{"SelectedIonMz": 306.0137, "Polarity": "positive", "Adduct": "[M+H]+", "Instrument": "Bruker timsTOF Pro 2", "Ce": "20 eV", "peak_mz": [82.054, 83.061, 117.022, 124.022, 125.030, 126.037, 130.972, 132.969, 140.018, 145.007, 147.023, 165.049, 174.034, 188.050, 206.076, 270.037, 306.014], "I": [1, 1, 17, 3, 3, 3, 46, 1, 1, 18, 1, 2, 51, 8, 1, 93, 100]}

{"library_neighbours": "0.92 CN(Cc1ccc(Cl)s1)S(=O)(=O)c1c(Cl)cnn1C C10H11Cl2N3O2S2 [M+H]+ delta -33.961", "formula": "C10H12ClN3O2S2", "smiles": "CN(Cc1ccc(Cl)s1)S(=O)(=O)c1ccnn1C"}
